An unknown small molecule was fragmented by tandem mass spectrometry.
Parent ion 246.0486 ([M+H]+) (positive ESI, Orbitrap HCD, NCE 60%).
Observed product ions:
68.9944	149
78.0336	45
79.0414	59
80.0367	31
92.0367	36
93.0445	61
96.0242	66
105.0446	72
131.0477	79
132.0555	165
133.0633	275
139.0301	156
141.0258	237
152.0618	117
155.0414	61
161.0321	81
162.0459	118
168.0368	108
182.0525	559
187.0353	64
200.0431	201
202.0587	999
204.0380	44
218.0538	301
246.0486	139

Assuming [M+H]+, subtracting the adduct gives 246.0486 - 1.0073 = 245.0413 Da for the neutral.
Even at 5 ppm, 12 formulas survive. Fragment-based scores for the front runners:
C9H6F3N3O2 +0.5 ppm, 100%
C8H17Cl2NOS +2.2 ppm, 25%
C14H9ClFN +2.3 ppm, 23%
C7H11N5OS2 +3.4 ppm, 34%
C12H8FN3S -4.0 ppm, 30%
m/z 202.0587 cannot arise from C7H11N5OS2, but from C9H6F3N3O2 it is readily C8H7F3N3+.
Best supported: C9H6F3N3O2, mass error +0.5 ppm, RDBE 7.
Formulas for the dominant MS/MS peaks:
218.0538 C8H7F3N3O+, loss of carbon monoxide (CO)
202.0587 C8H7F3N3+, loss of carbon dioxide (CO2)
200.0431 C8H5F3N3+, loss of formic acid (or H2O + CO) (CH2O2)
182.0525 C8H6F2N3+, loss of CHFO2
168.0368 C7H4F2N3+, loss of C2H3FO2
162.0459 C8H5FN3+, loss of CH2F2O2
133.0633 C7H7N3+, loss of C2F3O2
132.0555 C7H6N3+, loss of C2HF3O2
68.9944 CF3+, loss of C8H7N3O2
Fragments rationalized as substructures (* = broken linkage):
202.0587 *c1cncc2nc(C(F)(F)F)n(C)c12
200.0431 *c1cncc2nc(C(F)(F)F)n(C)c12
133.0633 *c1cncc2nc(*)n(C)c12
132.0555 *c1cncc2nc(*)n(C)c12
The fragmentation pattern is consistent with FC(F)(F)c1nc2cncc(C(=O)O)c2n1C, formula C9H6F3N3O2.
